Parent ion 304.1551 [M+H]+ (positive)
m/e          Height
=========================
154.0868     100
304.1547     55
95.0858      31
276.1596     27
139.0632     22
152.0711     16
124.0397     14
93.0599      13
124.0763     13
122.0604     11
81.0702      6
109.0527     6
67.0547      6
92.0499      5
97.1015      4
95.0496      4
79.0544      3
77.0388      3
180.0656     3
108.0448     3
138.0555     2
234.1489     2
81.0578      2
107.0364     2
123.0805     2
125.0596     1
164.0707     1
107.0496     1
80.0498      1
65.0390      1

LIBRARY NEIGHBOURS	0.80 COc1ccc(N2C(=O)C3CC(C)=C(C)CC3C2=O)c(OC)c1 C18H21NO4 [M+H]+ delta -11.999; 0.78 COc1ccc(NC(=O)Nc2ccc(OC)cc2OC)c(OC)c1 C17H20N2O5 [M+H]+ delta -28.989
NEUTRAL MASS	303.1471
FORMULA	C17H21NO4
FRAGMENTS	276.1596 C16H22NO3+, 154.0868 C8H12NO2+, 152.0711 C8H10NO2+, 139.0632 C7H9NO2+, 95.0858 C7H11+
NEUTRAL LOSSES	CO (carbon monoxide) to 276.1596
GROUPS	imide, methoxy, benzene ring
SMILES	COc1ccc(N2C(=O)CC3(CCCCC3)C2=O)c(OC)c1
INSTRUMENT	Bruker timsTOF Pro 2
COLLISION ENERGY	20/40/60 eV combined
CCS	170.0
